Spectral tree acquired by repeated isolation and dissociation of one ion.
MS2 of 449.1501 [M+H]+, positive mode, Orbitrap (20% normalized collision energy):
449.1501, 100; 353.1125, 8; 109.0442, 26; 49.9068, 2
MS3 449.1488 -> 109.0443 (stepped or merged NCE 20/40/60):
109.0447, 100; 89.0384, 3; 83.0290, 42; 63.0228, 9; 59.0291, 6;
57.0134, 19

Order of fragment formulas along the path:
C25H22FN2O5+ -(C18H16N2O5)-> C7H6F+
Chemical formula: C25H21FN2O5
What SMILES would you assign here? O=C(COc1cccc2c1CCN(Cc1ccc(F)cc1)C2=O)Nc1ccc2c(c1)OCO2
